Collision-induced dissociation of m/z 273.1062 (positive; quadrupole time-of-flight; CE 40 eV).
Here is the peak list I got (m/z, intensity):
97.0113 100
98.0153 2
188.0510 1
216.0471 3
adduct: [M+H]+
formula: C15H16N2OS
fragments: 216.0471 C12H10NOS+; 97.0113 C5H5S+
smiles: c1cc(C(=O)NC2CC2)ccc1NCc1cccs1
name: N-cyclopropyl-4-{[(thiophen-2-yl)methyl]amino}benzamide
